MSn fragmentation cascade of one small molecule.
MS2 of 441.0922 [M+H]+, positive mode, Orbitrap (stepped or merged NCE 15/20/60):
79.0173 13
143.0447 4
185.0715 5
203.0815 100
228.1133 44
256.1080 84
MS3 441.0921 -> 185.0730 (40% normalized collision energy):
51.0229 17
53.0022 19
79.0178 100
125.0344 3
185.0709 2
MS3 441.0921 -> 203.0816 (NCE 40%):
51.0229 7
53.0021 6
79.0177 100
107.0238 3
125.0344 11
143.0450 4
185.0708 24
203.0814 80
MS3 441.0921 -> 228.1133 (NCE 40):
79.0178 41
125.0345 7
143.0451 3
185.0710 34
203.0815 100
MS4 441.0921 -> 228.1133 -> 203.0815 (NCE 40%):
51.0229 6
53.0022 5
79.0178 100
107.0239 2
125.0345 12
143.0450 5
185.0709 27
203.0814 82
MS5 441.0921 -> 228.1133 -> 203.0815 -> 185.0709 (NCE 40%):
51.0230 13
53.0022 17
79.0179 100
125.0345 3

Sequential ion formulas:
C21H22BrN4O2+ -(C10H11BrN2)-> C11H11N2O2+
C21H22BrN4O2+ -(C8H8BrNO)-> C13H14N3O+
{"formula": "C21H21BrN4O2", "smiles": "Cc1cc(Br)ccc1NC(=O)CN(C)C(=O)c1cc(Cc2ccccc2)[nH]n1"}
